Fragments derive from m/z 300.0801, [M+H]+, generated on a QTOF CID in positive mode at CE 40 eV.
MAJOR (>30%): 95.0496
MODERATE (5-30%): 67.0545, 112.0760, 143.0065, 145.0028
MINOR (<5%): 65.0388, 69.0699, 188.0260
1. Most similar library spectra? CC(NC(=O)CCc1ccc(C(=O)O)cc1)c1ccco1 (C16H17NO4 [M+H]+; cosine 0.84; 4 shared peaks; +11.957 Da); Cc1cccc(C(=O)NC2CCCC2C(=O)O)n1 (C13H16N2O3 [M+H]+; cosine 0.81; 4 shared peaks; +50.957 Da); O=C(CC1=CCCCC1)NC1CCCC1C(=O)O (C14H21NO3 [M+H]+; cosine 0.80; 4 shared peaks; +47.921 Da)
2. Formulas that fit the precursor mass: C9H12F3N3O5 (-0.3 ppm), C7H15ClFN7OS (-1.0 ppm), C14H15ClFNO3 (+1.3 ppm), C11H16ClF2NO4 (-2.6 ppm), C7H18ClN7S2 (-8.5 ppm); 47 CHNOPSFCl formulas within 10 ppm
3. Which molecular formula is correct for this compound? C14H15ClFNO3
4. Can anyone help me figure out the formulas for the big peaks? 143.0065 C7H5ClF+; 112.0760 C6H10NO+; 95.0496 C6H7O+; 67.0545 C5H7+; 65.0388 C5H5+
5. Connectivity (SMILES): C1(NC(=O)Cc2ccc(F)cc2Cl)CCCC1C(=O)O
6. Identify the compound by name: rac-(1R,2S)-2-[2-(2-chloro-4-fluorophenyl)acetamido]cyclopentane-1-carboxylic acid
